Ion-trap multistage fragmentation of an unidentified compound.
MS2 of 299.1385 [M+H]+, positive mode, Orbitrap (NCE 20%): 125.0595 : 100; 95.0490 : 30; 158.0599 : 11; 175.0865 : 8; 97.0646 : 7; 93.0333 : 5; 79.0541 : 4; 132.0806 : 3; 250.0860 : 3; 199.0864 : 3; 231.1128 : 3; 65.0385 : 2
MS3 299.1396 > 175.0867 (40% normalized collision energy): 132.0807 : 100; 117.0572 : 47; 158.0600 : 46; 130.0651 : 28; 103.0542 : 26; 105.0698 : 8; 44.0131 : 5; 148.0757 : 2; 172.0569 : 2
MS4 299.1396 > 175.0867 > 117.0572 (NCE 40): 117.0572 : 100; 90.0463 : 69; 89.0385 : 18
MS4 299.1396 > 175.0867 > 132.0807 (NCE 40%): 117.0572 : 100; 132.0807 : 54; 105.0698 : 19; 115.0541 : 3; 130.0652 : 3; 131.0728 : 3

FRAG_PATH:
C17H19N2O3+ -(C7H8O2)-> C10H11N2O+ -(C2H4NO)-> C8H7N+
C17H19N2O3+ -(C7H8O2)-> C10H11N2O+ -(CHNO)-> C9H10N+
- Chemical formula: C17H18N2O3
- Write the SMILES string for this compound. COCC(NC(=O)c1cc2cccc(C)c2[nH]1)c1ccco1
